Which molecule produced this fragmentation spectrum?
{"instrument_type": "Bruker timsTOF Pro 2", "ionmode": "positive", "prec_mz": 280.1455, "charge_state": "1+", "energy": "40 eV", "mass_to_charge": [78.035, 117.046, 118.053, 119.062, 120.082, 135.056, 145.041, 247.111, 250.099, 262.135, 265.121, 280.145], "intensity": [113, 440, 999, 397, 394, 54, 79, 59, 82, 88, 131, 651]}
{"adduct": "[M+H]+", "neutral_mass": "279.1372", "precursor_ion": "C17H18N3O+", "fragments": "119.062 C7H7N2+; 118.053 C7H6N2+; 117.046 C7H5N2+", "formula": "C17H17N3O", "rdbe": "11", "groups": "amide, benzene ring, pyridine, imidazole", "smiles": "CCc1ccc(NC(=O)c2ccc3nccn3c2)cc1C"}
